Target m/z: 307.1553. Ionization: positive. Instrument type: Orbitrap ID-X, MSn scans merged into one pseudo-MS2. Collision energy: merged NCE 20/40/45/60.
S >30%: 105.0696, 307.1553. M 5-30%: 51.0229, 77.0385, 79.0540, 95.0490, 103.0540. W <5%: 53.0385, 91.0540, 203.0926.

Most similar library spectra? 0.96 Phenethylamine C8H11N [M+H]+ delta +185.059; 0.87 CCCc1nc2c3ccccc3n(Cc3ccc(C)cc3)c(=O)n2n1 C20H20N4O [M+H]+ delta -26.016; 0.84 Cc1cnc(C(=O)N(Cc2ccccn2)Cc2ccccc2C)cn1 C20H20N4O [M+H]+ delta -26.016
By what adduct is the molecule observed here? [M+H]+
Which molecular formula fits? C18H18N4O
Neutral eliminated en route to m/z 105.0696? C10H10N4O
Double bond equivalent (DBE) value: 12
Contained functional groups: benzene ring
Compound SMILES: O=c1nc(NCCc2ccccc2)[nH]nc1Cc1ccccc1
